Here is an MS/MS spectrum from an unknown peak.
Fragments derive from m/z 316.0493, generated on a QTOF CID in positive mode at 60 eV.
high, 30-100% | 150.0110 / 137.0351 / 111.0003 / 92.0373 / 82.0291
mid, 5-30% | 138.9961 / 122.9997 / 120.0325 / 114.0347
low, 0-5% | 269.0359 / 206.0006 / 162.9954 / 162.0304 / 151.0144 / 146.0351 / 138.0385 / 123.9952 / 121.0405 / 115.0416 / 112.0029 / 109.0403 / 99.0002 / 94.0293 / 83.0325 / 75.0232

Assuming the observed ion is [M+H]+, M is 316.0493 - 1.0073 = 315.0420 Da.
72 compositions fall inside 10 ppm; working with C15H10ClN3O3 (+3.0 ppm; RDBE 12).
Annotated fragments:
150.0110 C8H5ClN+, loss of C7H6N2O3
137.0351 C6H5N2O2+, loss of C9H6ClNO
114.0347 C8H4N+, loss of C7H7ClN2O3
111.0003 C6H4Cl+, loss of C9H7N3O3
109.0403 C5H5N2O+, loss of C10H6ClNO2
94.0293 C5H4NO+, loss of C10H7ClN2O2
92.0373 C5H4N2+, loss of C10H7ClNO3
Interpreted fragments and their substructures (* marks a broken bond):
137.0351 *C(=O)Nc1cnccc1O
111.0003 *c1cccc(Cl)c1
109.0403 *Nc1cnccc1O
94.0293 *c1cnccc1O
Solution: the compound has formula C15H10ClN3O3 and SMILES c1ccc(-c2cc(C(=O)Nc3cnccc3O)no2)cc1Cl.
